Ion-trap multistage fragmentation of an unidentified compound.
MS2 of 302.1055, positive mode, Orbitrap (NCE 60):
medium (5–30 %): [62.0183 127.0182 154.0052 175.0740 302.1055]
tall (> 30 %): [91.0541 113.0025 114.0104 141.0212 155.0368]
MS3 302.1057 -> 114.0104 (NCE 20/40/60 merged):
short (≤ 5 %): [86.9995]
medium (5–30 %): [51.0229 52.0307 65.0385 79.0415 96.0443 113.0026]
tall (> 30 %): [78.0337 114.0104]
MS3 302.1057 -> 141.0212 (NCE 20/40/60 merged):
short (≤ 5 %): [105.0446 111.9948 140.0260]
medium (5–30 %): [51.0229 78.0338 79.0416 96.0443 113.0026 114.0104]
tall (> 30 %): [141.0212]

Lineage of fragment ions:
C16H17ClN3O+ -(C11H12N2O)-> C5H5ClN+
C16H17ClN3O+ -(C10H11NO)-> C6H6ClN2+
Q: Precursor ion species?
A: [M+H]+
Q: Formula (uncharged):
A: C16H16ClN3O
Q: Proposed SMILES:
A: O=C1CN(c2ccncc2Cl)CCN1Cc1ccccc1
